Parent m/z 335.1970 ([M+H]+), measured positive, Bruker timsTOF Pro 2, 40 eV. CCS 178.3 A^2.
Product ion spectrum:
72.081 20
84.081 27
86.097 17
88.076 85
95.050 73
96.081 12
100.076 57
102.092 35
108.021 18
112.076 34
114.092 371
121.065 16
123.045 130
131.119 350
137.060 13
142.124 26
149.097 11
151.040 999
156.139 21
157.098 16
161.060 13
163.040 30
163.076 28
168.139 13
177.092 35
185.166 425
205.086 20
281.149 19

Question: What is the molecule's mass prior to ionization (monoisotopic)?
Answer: 334.1893
Question: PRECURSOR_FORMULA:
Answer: C18H27N2O4+
Question: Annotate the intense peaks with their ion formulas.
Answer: 185.166 C10H21N2O+; 151.040 C8H7O3+; 131.119 C6H15N2O+; 123.045 C7H7O2+; 114.092 C6H12NO+; 100.076 C5H10NO+; 95.050 C6H7O+; 88.076 C4H10NO+
Question: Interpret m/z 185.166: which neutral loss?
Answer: C8H6O3
Question: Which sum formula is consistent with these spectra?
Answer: C18H26N2O4
Question: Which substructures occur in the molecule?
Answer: amide, phenol, methoxy, tertiary amine, benzene ring, morpholine
Question: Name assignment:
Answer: N-(cyclopropylmethyl)-2-hydroxy-5-methoxy-N-[(4-methylmorpholin-2-yl)methyl]benzamide
Question: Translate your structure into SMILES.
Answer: COc1ccc(O)c(C(=O)N(CC2CC2)CC2CN(C)CCO2)c1
